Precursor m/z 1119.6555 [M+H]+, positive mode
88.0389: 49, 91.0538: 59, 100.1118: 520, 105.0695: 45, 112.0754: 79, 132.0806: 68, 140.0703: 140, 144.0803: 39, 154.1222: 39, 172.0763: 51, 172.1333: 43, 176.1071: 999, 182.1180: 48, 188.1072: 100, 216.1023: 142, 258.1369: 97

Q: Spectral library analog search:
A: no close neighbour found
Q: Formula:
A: C60H90N6O14
Q: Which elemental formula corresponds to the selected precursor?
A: C60H91N6O14+
Q: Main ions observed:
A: 176.1071 C11H14NO+, 132.0806 C9H10N+, 91.0538 C7H7+
Q: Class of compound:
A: Peptidomimetics / Depsipeptides
Q: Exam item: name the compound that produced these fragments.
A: Emodepside
Q: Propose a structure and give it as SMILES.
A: CC(C)CC1C(=O)OC(Cc2ccc(N3CCOCC3)cc2)C(=O)N(C)C(CC(C)C)C(=O)OC(C)C(=O)N(C)C(CC(C)C)C(=O)OC(Cc2ccc(N3CCOCC3)cc2)C(=O)N(C)C(CC(C)C)C(=O)OC(C)C(=O)N1C
Q: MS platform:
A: Orbitrap ID-X
Q: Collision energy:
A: NCE 60%
